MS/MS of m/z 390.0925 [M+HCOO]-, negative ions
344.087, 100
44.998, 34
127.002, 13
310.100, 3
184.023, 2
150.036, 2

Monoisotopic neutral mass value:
345.0947
Possible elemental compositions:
C9H17F6N3O2S (-0.8 ppm), C12H17ClFN7S (+1.2 ppm), C17H16FN3O2S (-1.2 ppm), C10H19ClF2N5O2P (+2.9 ppm), C12H19F4N3S2 (-3.9 ppm); 43 CHNOPSFCl formulas within 5 ppm
Molecular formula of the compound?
C17H16FN3O2S
Formula, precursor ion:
C18H17FN3O4S-
Top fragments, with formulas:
344.087 C17H15FN3O2S-, 127.002 C6H4FS-
Mass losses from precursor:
CH2O2 (formic acid from the adduct) to 344.087
Elucidated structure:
Cn1nccc1-c1ccc(CNC(=O)CSc2ccc(F)cc2)o1
MS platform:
Orbitrap ID-X
Collision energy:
15% (normalized)
